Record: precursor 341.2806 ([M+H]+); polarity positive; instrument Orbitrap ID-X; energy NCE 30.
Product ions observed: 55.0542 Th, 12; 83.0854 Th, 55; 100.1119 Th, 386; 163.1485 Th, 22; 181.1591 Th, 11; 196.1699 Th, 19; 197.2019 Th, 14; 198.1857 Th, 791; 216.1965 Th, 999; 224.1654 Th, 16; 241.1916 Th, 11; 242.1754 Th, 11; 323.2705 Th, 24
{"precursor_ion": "C19H37N2O3+", "formula": "C19H36N2O3", "smiles": "O=C(O)CCCCCCCCCCCNC(=O)NC1CCCCC1", "name": "CUDA"}
